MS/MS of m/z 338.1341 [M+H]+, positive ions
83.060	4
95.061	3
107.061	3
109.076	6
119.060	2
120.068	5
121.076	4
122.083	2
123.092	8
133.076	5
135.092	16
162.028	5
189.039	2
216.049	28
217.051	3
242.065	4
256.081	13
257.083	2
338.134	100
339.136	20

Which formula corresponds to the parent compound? C14H14F3N7. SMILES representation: Cn1ccnc1C1CCN(c2cc(C(F)(F)F)nc3ncnn23)C1. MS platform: Bruker timsTOF Pro 2. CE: stepped 20/40/60 eV. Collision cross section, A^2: 173.2.
